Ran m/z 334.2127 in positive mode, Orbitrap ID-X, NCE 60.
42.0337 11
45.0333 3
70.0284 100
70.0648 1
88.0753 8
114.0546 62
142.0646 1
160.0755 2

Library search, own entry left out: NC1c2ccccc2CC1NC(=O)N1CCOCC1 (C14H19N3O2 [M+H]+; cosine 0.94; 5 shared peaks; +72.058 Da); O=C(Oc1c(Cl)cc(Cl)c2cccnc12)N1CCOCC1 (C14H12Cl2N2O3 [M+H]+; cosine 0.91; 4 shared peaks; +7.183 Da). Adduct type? [M+H]+. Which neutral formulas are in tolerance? C18H27N3O3 (+0.5 ppm), C16H29F2N3S (+1.2 ppm), C13H27F4N3O2 (+4.5 ppm), C17H32ClNO3 (-4.9 ppm); 9 CHNOPSFCl formulas within 5 ppm. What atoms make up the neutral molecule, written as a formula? C18H27N3O3. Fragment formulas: 114.0546 C5H8NO2+, 88.0753 C4H10NO+, 70.0284 C3H4NO+, 42.0337 C2H4N+. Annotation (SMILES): Cc1cccc(C(CNC(=O)N2CCOCC2)N2CCOCC2)c1.
